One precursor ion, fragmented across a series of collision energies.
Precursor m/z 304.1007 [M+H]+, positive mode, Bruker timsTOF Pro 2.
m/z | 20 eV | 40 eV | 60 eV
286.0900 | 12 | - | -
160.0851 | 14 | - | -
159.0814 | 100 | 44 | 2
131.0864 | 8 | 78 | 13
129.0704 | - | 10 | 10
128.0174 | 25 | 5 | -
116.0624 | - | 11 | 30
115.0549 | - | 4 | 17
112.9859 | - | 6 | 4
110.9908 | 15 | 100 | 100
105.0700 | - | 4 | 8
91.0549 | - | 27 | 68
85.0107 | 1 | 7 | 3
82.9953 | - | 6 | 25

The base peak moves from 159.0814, C11H11O+, at the lowest energy to 110.9908, C5H3OS+, at the highest.
Formula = C16H17NO3S
Smiles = Cc1ccccc1CC(CNC(=O)c1ccsc1)C(=O)O
Name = 2-[(2-methylphenyl)methyl]-3-[(thiophen-3-yl)formamido]propanoic acid
